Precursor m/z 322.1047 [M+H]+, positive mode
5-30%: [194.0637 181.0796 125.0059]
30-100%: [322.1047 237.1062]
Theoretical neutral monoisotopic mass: 321.0970. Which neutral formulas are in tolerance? C15H19N3OS2 (+1.5 ppm), C9H16ClF4N5O (-1.6 ppm), C10H14F3N7S (-2.9 ppm), C13H24NO2PS2 (-3.7 ppm); 62 CHNOPSFCl formulas within 10 ppm. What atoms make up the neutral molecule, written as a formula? C15H19N3OS2. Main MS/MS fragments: 237.1062 C12H17N2OS+; 194.0637 C10H12NOS+; 181.0796 C9H13N2S+; 125.0059 C6H5OS+. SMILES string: Cc1ccc(C(=O)NC2CCN(Cc3nccs3)CC2)s1. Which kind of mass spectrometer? Bruker timsTOF Pro 2. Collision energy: 20 eV. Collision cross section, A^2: 176.1.
